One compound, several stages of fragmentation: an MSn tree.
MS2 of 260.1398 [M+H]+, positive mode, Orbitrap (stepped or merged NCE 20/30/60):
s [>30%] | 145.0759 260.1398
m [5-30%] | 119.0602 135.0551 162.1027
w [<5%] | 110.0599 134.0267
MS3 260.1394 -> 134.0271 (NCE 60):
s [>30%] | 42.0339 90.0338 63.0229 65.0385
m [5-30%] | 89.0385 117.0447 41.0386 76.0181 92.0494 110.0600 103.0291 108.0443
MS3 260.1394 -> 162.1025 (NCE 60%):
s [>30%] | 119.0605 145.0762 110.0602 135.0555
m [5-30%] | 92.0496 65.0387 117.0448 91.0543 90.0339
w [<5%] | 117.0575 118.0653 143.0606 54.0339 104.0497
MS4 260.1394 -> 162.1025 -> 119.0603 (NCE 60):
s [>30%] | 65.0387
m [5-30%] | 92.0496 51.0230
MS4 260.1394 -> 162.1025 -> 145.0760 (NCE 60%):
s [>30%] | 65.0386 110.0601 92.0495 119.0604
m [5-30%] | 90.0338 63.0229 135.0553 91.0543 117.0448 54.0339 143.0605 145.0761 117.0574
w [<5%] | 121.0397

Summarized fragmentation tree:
C14H18N3O2+ -(C5H6O2)-> C9H12N3+ -(C2H5N)-> C7H7N2+
C14H18N3O2+ -(C5H6O2)-> C9H12N3+ -(H3N)-> C9H9N2+
Neutral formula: C14H17N3O2
Propose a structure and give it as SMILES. Cc1cccc2nc(CNC(=O)C3CCOC3)cn12
